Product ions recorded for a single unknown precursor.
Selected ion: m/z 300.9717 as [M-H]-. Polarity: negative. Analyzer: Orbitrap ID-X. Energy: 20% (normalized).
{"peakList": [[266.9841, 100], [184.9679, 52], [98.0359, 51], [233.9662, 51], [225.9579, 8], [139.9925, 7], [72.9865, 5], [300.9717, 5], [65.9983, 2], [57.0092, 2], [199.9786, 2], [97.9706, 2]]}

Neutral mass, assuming [M-H]-: 300.9717 + 1.0073 = 301.9790 Da.
33 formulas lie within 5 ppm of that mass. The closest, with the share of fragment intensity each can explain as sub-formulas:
C8H4ClFN6O2S +0.3 ppm, 79%
C9H8ClN4O2PS -1.4 ppm, 100%
C10H8Cl2N4OS -2.0 ppm, 100%
C7H11ClN2O5S2 -2.7 ppm, 79%
Coverage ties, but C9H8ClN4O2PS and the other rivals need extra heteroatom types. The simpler C10H8Cl2N4OS is right (-2.0 ppm; RDBE 8).
Sub-formulas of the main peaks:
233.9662 C7H6Cl2N3S-, loss of C3HNO
139.9925 C4H2N3OS-, loss of C6H5Cl2N
98.0359 C3H4N3O-, loss of C7H3Cl2NS
72.9865 CHN2S-, loss of C9H6Cl2N2O
Fragmentation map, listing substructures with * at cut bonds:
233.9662 *NNC(=S)Nc1ccc(Cl)c(Cl)c1
139.9925 *C(=S)NNC(=O)CC#N
98.0359 *NNC(=O)CC#N
Identification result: iKIX1 (C10H8Cl2N4OS) with SMILES N#CCC(=O)NNC(=S)Nc1ccc(Cl)c(Cl)c1.
